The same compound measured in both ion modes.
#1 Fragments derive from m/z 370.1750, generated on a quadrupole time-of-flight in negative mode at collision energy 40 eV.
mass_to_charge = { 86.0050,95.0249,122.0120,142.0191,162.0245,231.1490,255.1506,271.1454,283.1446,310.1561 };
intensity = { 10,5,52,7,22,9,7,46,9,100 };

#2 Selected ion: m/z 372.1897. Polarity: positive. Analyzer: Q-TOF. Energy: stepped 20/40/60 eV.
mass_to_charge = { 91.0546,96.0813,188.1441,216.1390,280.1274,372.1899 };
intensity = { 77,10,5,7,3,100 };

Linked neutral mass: 371.1823 from 370.1750 as [M-H]-, 371.1824 from 372.1897 as [M+H]+
Composition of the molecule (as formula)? C18H24F3N3O2. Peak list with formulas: from the [M+H]+ precursor, 280.1274 C11H17F3N3O2+, 96.0813 C6H10N+, 91.0546 C7H7+. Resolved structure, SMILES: CC1(C(=O)NCC(=O)NCC(F)(F)F)CCN(Cc2ccccc2)CC1.
